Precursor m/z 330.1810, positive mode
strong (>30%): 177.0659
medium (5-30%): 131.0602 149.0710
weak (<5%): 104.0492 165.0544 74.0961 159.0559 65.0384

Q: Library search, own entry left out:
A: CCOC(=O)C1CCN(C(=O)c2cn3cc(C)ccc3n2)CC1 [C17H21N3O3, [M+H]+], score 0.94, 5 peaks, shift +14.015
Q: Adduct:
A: [M+H]+
Q: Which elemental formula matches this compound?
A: C18H23N3O3
Q: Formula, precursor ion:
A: C18H24N3O3+
Q: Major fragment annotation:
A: 131.0602 C8H7N2+
Q: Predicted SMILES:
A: CC(C)(C(=O)O)C1CCCN(C(=O)c2cn3c(C)cccc3n2)C1
Q: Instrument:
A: Orbitrap ID-X
Q: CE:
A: 60% (normalized)
